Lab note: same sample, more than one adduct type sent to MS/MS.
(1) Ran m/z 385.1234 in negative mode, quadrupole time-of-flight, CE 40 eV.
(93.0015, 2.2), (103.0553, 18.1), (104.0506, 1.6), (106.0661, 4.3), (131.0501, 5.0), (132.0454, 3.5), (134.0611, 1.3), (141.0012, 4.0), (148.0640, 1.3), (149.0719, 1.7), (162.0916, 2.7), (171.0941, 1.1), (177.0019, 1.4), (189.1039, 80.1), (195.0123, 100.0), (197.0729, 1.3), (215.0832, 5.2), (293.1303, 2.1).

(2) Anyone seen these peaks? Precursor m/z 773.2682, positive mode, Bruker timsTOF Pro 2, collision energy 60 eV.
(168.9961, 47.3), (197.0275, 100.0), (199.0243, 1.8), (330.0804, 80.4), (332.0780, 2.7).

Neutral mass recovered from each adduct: 386.1307 from 385.1234 as [M-H]-; 386.1305 from 773.2682 as [2M+H]+.
- Give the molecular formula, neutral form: C20H22N2O4S
- Major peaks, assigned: from the [2M+H]+ precursor, 330.0804 C17H16NO4S+, 197.0275 C9H9O3S+, 168.9961 C7H5O3S+
- Deduced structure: CCS(=O)(=O)c1ccccc1C(=O)Nc1cc(C(=O)NC2CC2)ccc1C
